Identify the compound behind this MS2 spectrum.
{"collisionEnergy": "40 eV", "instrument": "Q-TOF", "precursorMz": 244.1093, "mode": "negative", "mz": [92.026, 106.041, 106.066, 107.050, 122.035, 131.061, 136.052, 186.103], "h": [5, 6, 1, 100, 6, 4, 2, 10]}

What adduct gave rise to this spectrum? [M-H]-. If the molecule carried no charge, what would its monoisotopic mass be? 245.1164. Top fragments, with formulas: 186.103 C11H12N3-; 122.035 C5H4N3O-; 107.050 C7H7O-; 106.041 C5H4N3-; 92.026 C4H2N3-. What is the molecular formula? C13H15N3O2. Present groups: amide; benzene ring; pyrazole. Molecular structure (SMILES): Cc1cccc(OCC(=O)Nc2cc(C)n[nH]2)c1.
